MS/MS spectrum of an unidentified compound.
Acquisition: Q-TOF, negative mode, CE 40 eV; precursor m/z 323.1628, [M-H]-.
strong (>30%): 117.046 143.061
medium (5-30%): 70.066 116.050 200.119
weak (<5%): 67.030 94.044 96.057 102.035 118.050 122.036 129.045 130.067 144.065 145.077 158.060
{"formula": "C17H20N6O", "groups": "aniline nitrogen; nitrile; urea; benzene ring; pyrazole", "smiles": "c1cccc(C#N)c1N1CCCN(C(=O)NCc2cc[nH]n2)CC1"}
